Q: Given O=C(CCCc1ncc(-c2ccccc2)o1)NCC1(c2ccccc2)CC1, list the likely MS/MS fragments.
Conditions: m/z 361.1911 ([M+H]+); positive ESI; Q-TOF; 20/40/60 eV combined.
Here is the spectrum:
77.039/7 <C6H5+>
91.055/16 <C7H7+>
103.055/16 <C8H7+>
105.034/31 <C7H5O+>
115.055/3 <C9H7+>
116.060/4
129.071/9 <C10H9+>
131.086/13 <C10H11+>
143.074/2 <C10H9N+>
158.097/4 <C11H12N+>
186.092/22 <C12H12NO+>
214.087/100 <C13H12NO2+>
361.191/25 <C23H25N2O2+>
CCS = 192.6
